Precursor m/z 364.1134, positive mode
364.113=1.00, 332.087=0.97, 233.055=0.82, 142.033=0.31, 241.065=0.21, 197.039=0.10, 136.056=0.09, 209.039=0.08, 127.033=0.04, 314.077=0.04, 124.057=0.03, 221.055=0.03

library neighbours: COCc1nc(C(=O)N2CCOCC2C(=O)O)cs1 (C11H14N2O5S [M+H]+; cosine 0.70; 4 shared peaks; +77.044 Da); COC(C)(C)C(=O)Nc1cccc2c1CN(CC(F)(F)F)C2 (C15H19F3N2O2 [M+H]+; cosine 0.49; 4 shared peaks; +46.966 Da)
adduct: [M+H]+
candidate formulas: C11H18ClN7O5 (+0.9 ppm), C17H15F6NO (+0.9 ppm), C17H18FN3O3S (+2.3 ppm), C17H21ClF3NS (+7.1 ppm); 105 CHNOPSFCl formulas within 10 ppm
formula: C17H18FN3O3S
precursor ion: C17H19FN3O3S+
fragments: 332.087 C16H15FN3O2S+, 314.077 C16H13FN3OS+, 136.056 C8H7FN+
smiles: COCc1nc(CNC(=O)C2CC(=O)N(c3ccccc3F)C2)cs1
name: 1-(2-fluorophenyl)-N-{[2-(methoxymethyl)-1,3-thiazol-4-yl]methyl}-5-oxopyrrolidine-3-carboxamide
instrument: Bruker timsTOF Pro 2
collision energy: 20 eV
ccs: 178.1
